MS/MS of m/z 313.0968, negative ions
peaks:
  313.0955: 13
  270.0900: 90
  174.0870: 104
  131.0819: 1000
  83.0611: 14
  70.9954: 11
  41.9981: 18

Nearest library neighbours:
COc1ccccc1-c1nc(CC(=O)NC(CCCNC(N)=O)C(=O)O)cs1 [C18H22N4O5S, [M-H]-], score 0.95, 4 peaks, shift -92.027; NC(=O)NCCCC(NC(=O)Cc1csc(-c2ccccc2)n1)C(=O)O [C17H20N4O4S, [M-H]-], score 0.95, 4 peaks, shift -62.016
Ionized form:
[M-H]-
What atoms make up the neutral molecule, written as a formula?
C12H18N4O4S
Precursor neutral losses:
CHNO (isocyanic acid) to 270.0900
Structural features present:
carboxylic acid, amide, urea, thiazole
What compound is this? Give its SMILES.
N(CCCC(NC(=O)Cc1csc(C)n1)C(=O)O)C(N)=O
MS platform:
Orbitrap ID-X, MSn scans merged into one pseudo-MS2
CE:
merged NCE 20/30/40/60
